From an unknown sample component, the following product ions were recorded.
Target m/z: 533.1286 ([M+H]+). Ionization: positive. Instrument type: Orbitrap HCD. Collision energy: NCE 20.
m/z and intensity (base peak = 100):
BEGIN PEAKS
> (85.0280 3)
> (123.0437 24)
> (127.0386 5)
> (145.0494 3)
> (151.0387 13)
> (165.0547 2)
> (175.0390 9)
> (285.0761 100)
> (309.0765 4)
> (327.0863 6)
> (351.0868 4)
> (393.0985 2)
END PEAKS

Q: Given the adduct [M+H]+, what is the neutral mass? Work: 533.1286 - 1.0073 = 532.1213 Da.
Formula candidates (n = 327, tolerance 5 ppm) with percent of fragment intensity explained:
C26H23ClF2N2O6 +0.1 ppm, 100%
C25H23F3N4O2S2 -0.2 ppm, 100%
C19H17FN10O8 -0.3 ppm, 100%
C25H24O13 -0.7 ppm, 100%
Rather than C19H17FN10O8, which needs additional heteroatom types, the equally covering C25H24O13 is selected (-0.7 ppm, RDBE 14).
Annotated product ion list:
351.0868 C20H15O6+, loss of C5H10O7
327.0863 C18H15O6+, loss of C7H10O7
309.0765 C18H13O5+, loss of C7H12O8
285.0761 C16H13O5+, loss of C9H12O8
175.0390 C10H7O3+, loss of C15H18O10
151.0387 C8H7O3+, loss of C17H18O10
145.0494 C6H9O4+, loss of C19H16O9
127.0386 C6H7O3+, loss of C19H18O10
123.0437 C7H7O2+, loss of C18H18O11
What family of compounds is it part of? Phenylpropanoids and polyketides > Isoflavonoids > Furanoisoflavonoids
Family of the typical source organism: Fabaceae
The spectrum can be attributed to (-)-Maackiain-3-O-glucosyl-6''-O-malonate, C25H24O13, c12ccc(OC3OC(COC(=O)CC(=O)O)C(O)C(O)C3O)cc1OCC1c3cc4c(cc3OC21)OCO4.
